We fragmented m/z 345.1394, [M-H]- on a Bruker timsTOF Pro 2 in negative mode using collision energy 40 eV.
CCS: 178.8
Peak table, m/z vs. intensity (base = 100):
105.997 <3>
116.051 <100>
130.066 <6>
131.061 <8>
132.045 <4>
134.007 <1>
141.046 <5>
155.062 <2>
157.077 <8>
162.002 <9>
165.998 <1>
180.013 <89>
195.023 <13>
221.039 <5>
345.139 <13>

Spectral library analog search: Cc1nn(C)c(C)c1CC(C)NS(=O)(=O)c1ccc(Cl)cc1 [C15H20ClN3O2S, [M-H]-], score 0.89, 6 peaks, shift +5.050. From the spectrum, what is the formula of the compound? C17H22N4O2S. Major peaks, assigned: 195.023 C8H7N2O2S-; 180.013 C8H6NO2S-; 162.002 C8H4NOS-; 131.061 C8H7N2-; 116.051 C8H6N-. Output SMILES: Cc1ccc(C#N)cc1S(=O)(=O)NC(C)Cc1c(C)nn(C)c1C.
